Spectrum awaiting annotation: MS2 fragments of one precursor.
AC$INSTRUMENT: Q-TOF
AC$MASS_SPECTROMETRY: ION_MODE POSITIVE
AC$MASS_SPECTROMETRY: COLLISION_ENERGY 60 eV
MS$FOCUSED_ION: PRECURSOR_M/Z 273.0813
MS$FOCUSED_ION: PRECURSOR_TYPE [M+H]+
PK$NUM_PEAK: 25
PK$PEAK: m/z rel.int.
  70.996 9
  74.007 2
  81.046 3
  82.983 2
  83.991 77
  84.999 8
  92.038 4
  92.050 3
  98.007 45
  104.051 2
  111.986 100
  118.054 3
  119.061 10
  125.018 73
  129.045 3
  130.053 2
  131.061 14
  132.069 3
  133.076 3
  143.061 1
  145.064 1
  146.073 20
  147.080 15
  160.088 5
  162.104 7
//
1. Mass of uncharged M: 272.0732
2. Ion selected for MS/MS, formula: C13H13N4OS+
3. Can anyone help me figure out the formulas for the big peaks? 162.104 C9H12N3+, 146.073 C8H8N3+, 131.061 C8H7N2+, 125.018 C5H5N2S+, 119.061 C7H7N2+, 111.986 C4H2NOS+, 84.999 C3H3NS+, 83.991 C3H2NS+
4. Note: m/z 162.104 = C9H12N3+
5. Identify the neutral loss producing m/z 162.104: C4HNOS
6. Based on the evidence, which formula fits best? C13H12N4OS
7. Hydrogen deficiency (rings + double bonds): 10
8. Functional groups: amide; benzene ring; imidazole; thiazole
9. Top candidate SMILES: CN(C(=O)c1cscn1)c1nc2ccccc2n1C
